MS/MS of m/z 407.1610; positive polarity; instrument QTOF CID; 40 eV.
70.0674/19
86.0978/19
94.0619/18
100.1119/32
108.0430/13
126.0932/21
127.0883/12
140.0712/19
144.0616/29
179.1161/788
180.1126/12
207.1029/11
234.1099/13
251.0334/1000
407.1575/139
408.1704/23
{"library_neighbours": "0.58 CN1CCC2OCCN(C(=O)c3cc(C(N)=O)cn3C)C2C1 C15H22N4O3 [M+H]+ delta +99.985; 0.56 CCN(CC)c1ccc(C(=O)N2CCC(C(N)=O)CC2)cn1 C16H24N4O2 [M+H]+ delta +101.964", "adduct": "[M+Na]+", "candidate_formulas": "C10H23F2N10O2P (+1.7 ppm), C19H21FN6O2 (+2.0 ppm), C14H24N8O3S (+6.7 ppm), C21H30ClFOS (+7.3 ppm); 86 CHNOPSFCl formulas within 10 ppm", "formula": "C19H21FN6O2", "precursor_ion": "C19H21FN6NaO2+", "fragments": "251.0334 C11H5FN4NaO+; 179.1161 C8H16N2NaO+; 100.1119 C6H14N+", "groups": "tertiary amine; nitrile; urea; benzene ring; piperidine; morpholine; pyrazole", "smiles": "CN(C(=O)Nc1ccn(-c2cccc(F)c2C#N)n1)C1CCN2CCOC1C2", "name": "3-[1-(2-cyano-3-fluorophenyl)-1H-pyrazol-3-yl]-1-methyl-1-{4-oxa-1-azabicyclo[3.3.1]nonan-6-yl}urea"}
